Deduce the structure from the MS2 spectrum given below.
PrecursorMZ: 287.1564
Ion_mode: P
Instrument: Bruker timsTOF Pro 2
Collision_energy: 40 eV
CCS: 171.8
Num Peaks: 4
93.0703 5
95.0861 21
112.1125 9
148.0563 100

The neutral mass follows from [M+H-H2O]+ as 287.1564 + 17.0033 = 304.1597 Da.
Neutral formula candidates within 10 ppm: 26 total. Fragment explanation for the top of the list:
C14H22F2N2O3 -0.5 ppm, 100%
C17H21FN2O2 +3.2 ppm, 100%
C9H20N8O4 -3.5 ppm, 100%
No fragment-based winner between C17H21FN2O2 and C9H20N8O4; C17H21FN2O2 is assigned (+3.2 ppm, RDBE 8).
Fragment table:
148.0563 C9H7FN+, loss of C8H13NO
112.1125 C7H14N+, loss of C10H6FNO
95.0861 C7H11+, loss of C10H9FN2O
93.0703 C7H9+, loss of C10H11FN2O
In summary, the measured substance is O=C(Cc1c[nH]c2ccc(F)cc12)NCC1(O)CCCCC1, of composition C17H21FN2O2.
